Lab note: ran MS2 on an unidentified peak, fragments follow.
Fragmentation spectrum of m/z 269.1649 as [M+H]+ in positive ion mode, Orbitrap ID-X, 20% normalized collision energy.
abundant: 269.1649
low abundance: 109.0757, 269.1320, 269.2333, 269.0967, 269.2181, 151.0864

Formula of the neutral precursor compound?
C17H20N2O
Molecular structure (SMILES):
Cc1ccncc1NC(=O)CC(C)(C)c1ccccc1
